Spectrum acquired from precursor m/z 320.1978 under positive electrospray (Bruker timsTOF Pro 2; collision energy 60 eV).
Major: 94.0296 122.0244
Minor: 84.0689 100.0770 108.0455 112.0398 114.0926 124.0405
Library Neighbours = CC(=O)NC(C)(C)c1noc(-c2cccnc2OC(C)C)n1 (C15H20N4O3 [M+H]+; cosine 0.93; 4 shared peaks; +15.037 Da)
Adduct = [M+H]+
Neutral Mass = 319.1896
Candidate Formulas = C17H25N3O3 (+2.9 ppm), C15H22FN7 (-4.9 ppm), C14H26F5NO (-9.2 ppm); 17 CHNOPSFCl formulas within 10 ppm
Formula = C17H25N3O3
Fragments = 122.0244 C6H4NO2+; 94.0296 C5H4NO+
Smiles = CC(C)COc1ncccc1C(=O)N1CC2OCCN(C)C2C1
